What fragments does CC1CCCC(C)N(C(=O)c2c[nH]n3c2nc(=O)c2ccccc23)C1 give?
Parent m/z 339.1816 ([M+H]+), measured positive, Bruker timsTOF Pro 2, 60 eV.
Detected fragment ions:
strong (>30%): 130.030 184.051 [C10H6N3O+] 212.046 [C11H6N3O2+]
medium (5-30%): 102.034 129.046 145.040 157.040
weak (<5%): 90.034 146.025 156.056 [C9H6N3+] 169.040 [C10H5N2O+]
CCS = 179.3
